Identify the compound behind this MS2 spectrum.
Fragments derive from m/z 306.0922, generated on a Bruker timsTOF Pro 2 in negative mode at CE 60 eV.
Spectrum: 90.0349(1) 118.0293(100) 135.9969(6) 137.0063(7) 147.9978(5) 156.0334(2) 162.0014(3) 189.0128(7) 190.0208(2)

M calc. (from [M-H]-): 306.0922 + 1.0073 = 307.0995 Da
Elemental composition C14H17N3O3S (+1.3 ppm, RDBE 8), picked from 46 formulas within 10 ppm.
Product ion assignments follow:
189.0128 C9H5N2OS-, loss of C5H11NO2
147.9978 C6H2N3S-, loss of C8H14O3
135.9969 C5H2N3S-, loss of C9H14O3
Pieces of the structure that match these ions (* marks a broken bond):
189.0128 *Nc1nc(-c2ccc(O*)cc2)cs1
What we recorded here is 3-(1-hydroxypropan-2-yl)-1-[4-(4-methoxyphenyl)-1,3-thiazol-2-yl]urea, with formula C14H17N3O3S and SMILES c1(-c2csc(NC(=O)NC(C)CO)n2)ccc(OC)cc1.
